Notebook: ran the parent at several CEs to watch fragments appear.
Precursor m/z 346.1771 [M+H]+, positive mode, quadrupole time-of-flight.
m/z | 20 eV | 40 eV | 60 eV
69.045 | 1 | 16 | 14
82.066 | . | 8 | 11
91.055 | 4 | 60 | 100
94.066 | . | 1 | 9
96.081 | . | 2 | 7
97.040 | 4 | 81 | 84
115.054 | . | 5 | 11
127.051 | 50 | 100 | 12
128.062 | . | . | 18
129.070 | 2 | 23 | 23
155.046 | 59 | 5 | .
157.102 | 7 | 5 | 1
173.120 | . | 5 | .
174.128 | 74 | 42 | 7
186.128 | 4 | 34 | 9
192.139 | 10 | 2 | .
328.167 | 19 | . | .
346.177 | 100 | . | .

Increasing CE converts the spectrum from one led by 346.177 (C18H24N3O4+) to one led by 91.055 (C7H7+).
1. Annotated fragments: 328.167 C18H22N3O3+; 192.139 C12H18NO+; 186.128 C13H16N+; 174.128 C12H16N+; 155.046 C6H7N2O3+; 129.070 C10H9+; 128.062 C10H8+; 127.051 C5H7N2O2+
2. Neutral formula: C18H23N3O4
3. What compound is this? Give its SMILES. Cc1noc(COCC(=O)N2CCCC(CO)(c3ccccc3)C2)n1
4. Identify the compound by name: 1-[3-(hydroxymethyl)-3-phenylpiperidin-1-yl]-2-[(3-methyl-1,2,4-oxadiazol-5-yl)methoxy]ethan-1-one
